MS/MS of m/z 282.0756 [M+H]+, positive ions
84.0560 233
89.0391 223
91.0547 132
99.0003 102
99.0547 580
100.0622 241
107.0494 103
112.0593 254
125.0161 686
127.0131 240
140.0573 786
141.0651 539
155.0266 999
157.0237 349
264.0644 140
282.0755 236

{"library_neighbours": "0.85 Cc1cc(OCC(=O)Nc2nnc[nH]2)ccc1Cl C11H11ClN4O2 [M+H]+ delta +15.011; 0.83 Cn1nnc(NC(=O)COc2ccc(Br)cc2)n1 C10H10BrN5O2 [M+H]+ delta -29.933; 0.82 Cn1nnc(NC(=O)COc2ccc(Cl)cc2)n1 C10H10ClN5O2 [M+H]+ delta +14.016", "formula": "C11H12ClN5O2", "fragments": "155.0266 C8H8ClO+; 140.0573 C4H6N5O+; 125.0161 C7H6Cl+; 100.0622 C2H6N5+; 89.0391 C7H5+", "groups": "amide; benzene ring; aryl chloride", "smiles": "Cc1cc(Cl)ccc1OCC(=O)Nc1nnn(C)n1", "name": "2-(4-chloro-2-methylphenoxy)-N-(2-methyl-2H-1,2,3,4-tetrazol-5-yl)acetamide", "instrument": "Bruker timsTOF Pro 2", "collision_energy": "stepped 20/40/60 eV", "ccs": "165.8"}
